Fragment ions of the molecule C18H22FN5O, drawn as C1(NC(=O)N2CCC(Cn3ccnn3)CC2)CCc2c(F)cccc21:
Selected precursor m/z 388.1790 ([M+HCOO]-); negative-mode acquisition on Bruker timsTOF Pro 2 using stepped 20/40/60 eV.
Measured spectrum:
Peak m/z: 95.029; 133.045; 137.108; 148.056; 176.051; 342.174
I(rel): 8; 2; 3; 18; 3; 100
label: C6H4F-; C9H6F-; C8H13N2-; C9H7FN-; -; C18H21FN5O-
Collision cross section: 191.4
